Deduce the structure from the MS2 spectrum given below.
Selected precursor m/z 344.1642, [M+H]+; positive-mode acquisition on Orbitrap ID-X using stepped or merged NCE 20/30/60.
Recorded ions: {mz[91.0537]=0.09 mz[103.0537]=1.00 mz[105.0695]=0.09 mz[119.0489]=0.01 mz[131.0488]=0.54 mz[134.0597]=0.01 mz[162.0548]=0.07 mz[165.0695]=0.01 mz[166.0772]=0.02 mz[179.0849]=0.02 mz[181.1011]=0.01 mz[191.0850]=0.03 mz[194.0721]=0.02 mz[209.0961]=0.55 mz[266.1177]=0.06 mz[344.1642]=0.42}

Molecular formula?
C23H21NO2
Structure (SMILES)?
CC(=O)c1cccc(NC(=O)c2ccccc2CCc2ccccc2)c1
